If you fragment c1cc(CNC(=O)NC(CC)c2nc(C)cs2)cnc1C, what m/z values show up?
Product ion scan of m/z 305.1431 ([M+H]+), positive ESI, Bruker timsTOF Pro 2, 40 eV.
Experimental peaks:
(140.0533, 100) C7H10NS+; (149.0715, 19) C8H9N2O+; (112.0220, 12) C5H6NS+; (106.0650, 7) C7H8N+; (107.0726, 5) C7H9N+; (100.0219, 4) C4H6NS+; (73.0111, 4); (123.0918, 3) C7H11N2+
CCS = 173.9
